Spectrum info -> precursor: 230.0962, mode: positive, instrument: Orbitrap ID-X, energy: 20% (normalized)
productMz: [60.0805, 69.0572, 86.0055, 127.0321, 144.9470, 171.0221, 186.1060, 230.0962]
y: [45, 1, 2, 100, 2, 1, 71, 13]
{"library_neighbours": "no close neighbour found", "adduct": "[M]+", "formula": "C9H16N3O2S+", "precursor_ion": "C9H16N3O2S+", "fragments": "186.1060 C8H16N3S+; 127.0321 C5H7N2S+; 60.0805 C3H10N+", "class": "Organic acids and derivatives > Carboxylic acids and derivatives > Amino acids, peptides, and analogues", "np_class": "Alkaloids; Histidine alkaloids", "smiles": "C[N+](C)(C)C(Cc1c[nH]c(=S)[nH]1)C(=O)O", "name": "trimethyl-[(2S)-1-oxidanyl-1-oxidanylidene-3-(2-sulfanylidene-1,3-dihydroimidazol-4-yl)propan-2-yl]azanium", "reported_from": "Caenorhabditis elegans"}
